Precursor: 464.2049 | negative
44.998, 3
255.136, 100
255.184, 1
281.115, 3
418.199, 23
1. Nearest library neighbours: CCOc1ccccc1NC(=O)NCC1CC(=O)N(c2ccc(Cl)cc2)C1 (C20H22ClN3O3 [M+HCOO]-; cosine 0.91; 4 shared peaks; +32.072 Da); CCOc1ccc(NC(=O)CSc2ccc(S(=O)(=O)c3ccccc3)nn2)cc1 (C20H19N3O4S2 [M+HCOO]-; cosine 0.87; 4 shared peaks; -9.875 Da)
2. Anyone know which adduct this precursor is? [M+HCOO]-
3. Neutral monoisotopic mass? 419.2070
4. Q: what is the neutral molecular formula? C22H25N7O2
5. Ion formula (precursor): C23H26N7O4-
6. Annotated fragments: 418.199 C22H24N7O2-; 281.115 C14H13N6O-
7. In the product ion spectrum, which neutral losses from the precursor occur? CH2O2 (formic acid from the adduct) to 418.199
8. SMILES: CCOc1ccccc1NC(=O)N1CCN(c2ccc(Nc3cccnc3)nn2)CC1
9. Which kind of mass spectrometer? Orbitrap ID-X
10. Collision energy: NCE 20%
